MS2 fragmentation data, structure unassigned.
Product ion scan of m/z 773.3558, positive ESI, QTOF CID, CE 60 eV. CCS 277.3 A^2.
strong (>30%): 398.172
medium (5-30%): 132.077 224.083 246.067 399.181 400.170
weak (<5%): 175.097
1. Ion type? [2M+Na]+
2. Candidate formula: C19H26ClN5O
3. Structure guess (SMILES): CC(c1nnnn1C1CCCCC1)N1CCOC(c2cccc(Cl)c2)C1
